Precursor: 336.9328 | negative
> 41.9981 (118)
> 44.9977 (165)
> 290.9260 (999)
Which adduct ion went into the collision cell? [M+HCOO]-
From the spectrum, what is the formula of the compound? C7H5IN2O3
Putative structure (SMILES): NC(=O)c1ccc(I)c([N+](=O)[O-])c1
What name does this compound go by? 4-Iodo-3-nitrobenzamide
Instrument: Orbitrap ID-X
Energy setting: NCE 15%
